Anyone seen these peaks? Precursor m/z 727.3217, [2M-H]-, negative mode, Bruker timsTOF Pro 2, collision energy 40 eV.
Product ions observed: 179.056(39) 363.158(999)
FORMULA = C19H20N6O2
PRECURSOR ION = C38H39N12O4-
RDBE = 13
GROUPS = nitrile; benzene ring; piperidine; imidazole; pyrimidine
SMILES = n1(C)c(N2CCC(c3nc4ccccc4[nH]3)CC2)c(C#N)c(=O)n(C)c1=O
